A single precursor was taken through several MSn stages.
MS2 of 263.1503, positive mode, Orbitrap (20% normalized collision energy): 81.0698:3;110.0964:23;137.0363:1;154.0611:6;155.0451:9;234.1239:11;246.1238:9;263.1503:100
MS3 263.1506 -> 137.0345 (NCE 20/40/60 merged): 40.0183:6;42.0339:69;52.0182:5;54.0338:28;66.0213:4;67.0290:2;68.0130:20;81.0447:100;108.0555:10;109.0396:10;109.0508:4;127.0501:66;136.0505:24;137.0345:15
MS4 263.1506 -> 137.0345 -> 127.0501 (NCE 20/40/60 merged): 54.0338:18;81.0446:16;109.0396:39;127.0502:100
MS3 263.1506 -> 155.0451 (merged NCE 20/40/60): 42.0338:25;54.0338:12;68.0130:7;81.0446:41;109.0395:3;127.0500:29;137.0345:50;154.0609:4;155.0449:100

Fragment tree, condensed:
C13H19N4O2+ -(C7H14N2)-> C6H5N2O2+
1. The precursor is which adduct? [M+H]+
2. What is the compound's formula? C13H18N4O2
3. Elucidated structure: Cn1cc(C(=O)NC2CCNC23CCC3)ncc1=O
4. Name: N-{5-azaspiro[3.4]octan-8-yl}-4-methyl-5-oxo-4,5-dihydropyrazine-2-carboxamide
